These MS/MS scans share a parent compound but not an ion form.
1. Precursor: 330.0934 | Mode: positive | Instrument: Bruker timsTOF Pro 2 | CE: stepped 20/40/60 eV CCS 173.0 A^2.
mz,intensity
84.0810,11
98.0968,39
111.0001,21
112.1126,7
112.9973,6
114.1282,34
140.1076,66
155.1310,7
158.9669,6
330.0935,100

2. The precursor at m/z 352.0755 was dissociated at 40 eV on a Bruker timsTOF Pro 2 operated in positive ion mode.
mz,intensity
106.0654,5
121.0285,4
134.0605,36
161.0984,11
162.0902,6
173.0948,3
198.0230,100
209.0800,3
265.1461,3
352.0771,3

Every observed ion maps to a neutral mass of 329.0861 from 330.0934 as [M+H]+, 329.0863 from 352.0755 as [M+Na]+.
Formula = C15H20ClNO3S
Fragments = from the [M+Na]+ precursor, 198.0230 C8H8NO3S+, 106.0654 C7H8N+
Smiles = S(=O)(=O)(CC(=O)N1CC(C)CC(C)C1)c1cccc(Cl)c1
